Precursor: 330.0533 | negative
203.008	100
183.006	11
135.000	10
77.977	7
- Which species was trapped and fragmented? [M-H]-
- What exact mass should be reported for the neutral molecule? 331.0602
- Candidate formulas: C13H12F3N3O2S (+1.0 ppm), C11H19Cl2NO6 (+4.9 ppm), C10H11ClF5N5 (-5.2 ppm), C9H15ClFN3O7 (+7.0 ppm); 84 CHNOPSFCl formulas within 10 ppm
- So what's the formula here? C13H12F3N3O2S
- Structure, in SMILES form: CN(Cc1ccsc1)C(=O)Nc1cc(C(F)(F)F)c[nH]c1=O
- Which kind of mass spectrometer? Bruker timsTOF Pro 2
- Energy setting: stepped 20/40/60 eV
- CCS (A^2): 258.7
